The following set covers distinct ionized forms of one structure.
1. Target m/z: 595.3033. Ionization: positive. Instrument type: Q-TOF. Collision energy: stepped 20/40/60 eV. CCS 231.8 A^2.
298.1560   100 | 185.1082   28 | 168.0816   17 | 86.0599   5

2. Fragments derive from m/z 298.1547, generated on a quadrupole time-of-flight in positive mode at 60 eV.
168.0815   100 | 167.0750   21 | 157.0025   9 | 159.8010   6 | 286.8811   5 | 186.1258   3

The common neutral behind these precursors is 297.1480 from 595.3033 as [2M+H]+, 297.1474 from 298.1547 as [M+H]+.
Proposed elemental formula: C17H19N3O2
Which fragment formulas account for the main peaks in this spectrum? from the [2M+H]+ precursor, 298.1560 C17H20N3O2+, 185.1082 C12H13N2+, 168.0816 C12H10N+, 86.0599 C4H8NO+
Structure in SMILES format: O=C(NCc1cccc(-c2ccccn2)c1)C1CC(O)CN1
Compound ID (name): (2R,4R)-4-hydroxy-N-{[3-(pyridin-2-yl)phenyl]methyl}pyrrolidine-2-carboxamide
